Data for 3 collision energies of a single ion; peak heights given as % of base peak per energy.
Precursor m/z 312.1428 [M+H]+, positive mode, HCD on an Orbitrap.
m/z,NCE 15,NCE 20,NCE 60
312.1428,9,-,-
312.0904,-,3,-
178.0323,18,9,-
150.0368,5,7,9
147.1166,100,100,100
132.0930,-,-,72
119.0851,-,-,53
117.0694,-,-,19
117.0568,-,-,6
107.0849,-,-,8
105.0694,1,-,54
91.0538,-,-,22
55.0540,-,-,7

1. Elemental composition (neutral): C19H21NOS
2. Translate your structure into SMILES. CC(C)(C)c1ccc(CN2C(=O)CSc3ccccc32)cc1
